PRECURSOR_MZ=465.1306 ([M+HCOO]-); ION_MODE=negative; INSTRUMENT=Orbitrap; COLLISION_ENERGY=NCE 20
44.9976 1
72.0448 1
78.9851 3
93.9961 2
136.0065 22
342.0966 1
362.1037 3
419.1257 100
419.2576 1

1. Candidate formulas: C14H28ClF2N4O2PS (-0.8 ppm), C15H28Cl2F2N4OS (-1.2 ppm), C18H23F3N2O4S (-1.6 ppm), C26H19F3O2 (-3.1 ppm), C11H23F3N8O2S2 (-3.2 ppm); 107 CHNOPSFCl formulas within 5 ppm
2. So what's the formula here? C18H23F3N2O4S
3. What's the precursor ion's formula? C19H24F3N2O6S-
4. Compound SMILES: CNC(=O)CS(=O)(=O)C1CCN(C(=O)CCc2ccc(C(F)(F)F)cc2)CC1
